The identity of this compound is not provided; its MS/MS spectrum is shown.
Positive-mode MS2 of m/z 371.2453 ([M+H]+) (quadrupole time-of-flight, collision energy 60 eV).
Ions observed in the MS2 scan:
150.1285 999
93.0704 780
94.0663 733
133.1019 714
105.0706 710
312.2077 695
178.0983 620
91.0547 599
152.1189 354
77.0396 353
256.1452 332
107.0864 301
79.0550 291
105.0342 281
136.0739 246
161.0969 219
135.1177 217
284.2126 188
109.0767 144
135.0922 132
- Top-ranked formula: C21H30N4O2
- SMILES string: CC(=O)NC12CC3CC(C1)CC(C(=O)Nc1cnc(C(C)(C)C)nc1)(C3)C2
